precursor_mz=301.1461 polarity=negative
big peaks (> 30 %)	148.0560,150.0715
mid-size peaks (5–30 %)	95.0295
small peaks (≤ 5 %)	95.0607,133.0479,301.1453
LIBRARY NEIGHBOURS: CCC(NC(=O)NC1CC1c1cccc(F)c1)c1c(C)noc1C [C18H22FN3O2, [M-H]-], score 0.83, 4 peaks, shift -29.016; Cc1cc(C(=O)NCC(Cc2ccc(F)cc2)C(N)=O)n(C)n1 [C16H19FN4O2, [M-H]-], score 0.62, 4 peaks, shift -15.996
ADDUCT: [M-H]-
FORMULA: C16H19FN4O
FRAGMENTS: 150.0715 C9H9FN-; 148.0560 C9H7FN-; 95.0295 C6H4F-
SMILES: Cn1nccc1CCNC(=O)NC1CC1c1cccc(F)c1
NAME: 3-[(1R,2S)-2-(3-fluorophenyl)cyclopropyl]-1-[2-(1-methyl-1H-pyrazol-5-yl)ethyl]urea
INSTRUMENT: Bruker timsTOF Pro 2
COLLISION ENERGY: 20/40/60 eV combined
CCS: 180.0
